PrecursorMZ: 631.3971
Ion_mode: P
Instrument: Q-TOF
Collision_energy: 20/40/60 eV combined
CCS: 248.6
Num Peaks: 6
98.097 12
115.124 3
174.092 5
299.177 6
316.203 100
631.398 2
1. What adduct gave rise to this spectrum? [2M+H]+
2. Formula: C18H25N3O2
3. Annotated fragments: 316.203 C18H26N3O2+; 299.177 C18H23N2O2+; 174.092 C11H12NO+; 98.097 C6H12N+
4. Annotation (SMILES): C1CC(=O)N(c2ccc(CC(=O)N3CCC(N)CC3C)cc2)C1
